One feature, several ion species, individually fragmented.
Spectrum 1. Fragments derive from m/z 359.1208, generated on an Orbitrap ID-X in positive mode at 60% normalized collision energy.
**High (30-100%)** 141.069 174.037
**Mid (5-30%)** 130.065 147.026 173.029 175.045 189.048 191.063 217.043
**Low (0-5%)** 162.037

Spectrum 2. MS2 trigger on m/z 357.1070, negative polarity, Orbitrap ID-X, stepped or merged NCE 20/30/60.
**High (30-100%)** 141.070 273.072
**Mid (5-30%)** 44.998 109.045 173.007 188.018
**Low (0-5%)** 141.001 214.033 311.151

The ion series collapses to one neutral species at 358.1135 from 359.1208 as [M+H]+, 358.1143 from 357.1070 as [M-H]-.
Q: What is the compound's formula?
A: C22H18N2OS
Q: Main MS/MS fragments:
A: from the [M-H]- precursor, 214.033 C12H8NOS-
Q: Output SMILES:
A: O=C(Cc1cccc2ccccc12)NCc1cncc(-c2ccsc2)c1
